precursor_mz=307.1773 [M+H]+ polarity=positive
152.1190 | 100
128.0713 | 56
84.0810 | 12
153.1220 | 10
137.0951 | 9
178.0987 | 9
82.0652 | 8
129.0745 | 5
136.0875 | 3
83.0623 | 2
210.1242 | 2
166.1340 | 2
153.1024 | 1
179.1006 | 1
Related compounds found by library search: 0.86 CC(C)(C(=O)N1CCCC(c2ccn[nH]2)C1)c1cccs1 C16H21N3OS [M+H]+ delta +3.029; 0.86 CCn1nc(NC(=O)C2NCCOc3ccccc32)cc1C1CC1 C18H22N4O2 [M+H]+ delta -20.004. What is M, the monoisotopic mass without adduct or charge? 306.1692. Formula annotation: C15H22N4O3. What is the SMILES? COC(=O)N1CCCC1C(=O)Nc1cc(C)nc(C(C)C)n1. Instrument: Bruker timsTOF Pro 2. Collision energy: 40 eV. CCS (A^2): 177.1.
